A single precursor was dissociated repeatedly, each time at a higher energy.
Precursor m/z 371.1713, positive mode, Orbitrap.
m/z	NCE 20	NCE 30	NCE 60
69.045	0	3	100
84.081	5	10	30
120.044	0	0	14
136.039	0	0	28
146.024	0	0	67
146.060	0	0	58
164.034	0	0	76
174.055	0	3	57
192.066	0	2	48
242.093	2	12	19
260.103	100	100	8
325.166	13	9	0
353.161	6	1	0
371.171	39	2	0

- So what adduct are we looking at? [M+H]+
- Deduce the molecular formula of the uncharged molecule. C19H22N4O4
- Write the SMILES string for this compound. O=C(CCn1ccnc1)Nc1cccc(C(=O)N2CCCCC2C(=O)O)c1
